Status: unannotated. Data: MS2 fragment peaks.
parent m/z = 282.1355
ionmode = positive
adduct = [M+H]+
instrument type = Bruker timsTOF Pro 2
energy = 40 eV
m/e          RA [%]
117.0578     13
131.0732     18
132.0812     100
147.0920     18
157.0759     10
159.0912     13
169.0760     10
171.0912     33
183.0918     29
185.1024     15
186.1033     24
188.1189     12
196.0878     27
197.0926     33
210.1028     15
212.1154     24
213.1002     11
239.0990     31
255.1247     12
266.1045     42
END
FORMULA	C15H15N5O
SMILES	Cc1noc2ncnc(Nc3ccc4c(c3)N(C)CC4)c12
